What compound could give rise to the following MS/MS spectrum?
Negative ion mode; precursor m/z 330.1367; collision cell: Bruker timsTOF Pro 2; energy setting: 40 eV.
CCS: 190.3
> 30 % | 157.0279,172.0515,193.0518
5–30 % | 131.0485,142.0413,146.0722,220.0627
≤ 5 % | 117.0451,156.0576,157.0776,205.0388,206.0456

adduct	[M-H]-
neutral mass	331.1433
precursor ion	C19H16N5O-
formula	C19H17N5O
groups	amide; aniline nitrogen; nitrile; benzene ring; pyrazole
smiles	CNc1ccc(C#N)cc1NC(=O)c1cnn(Cc2ccccc2)c1
